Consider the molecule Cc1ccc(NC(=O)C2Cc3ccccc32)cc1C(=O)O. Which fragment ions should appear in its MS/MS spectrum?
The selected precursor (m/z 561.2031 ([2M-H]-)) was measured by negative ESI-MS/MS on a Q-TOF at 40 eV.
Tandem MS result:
<mzs>106.066 130.043 208.113 218.100 234.091 236.108 280.098</mzs>
<intensities>0.06 0.12 0.10 0.02 0.04 1.00 0.90</intensities>
<ann>"C7H8N-" "C9H6O-" "C15H14N-" "C16H12N-" "C16H12NO-" "C16H14NO-" "C17H14NO3-"</ann>
Ion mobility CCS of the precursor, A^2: 236.7
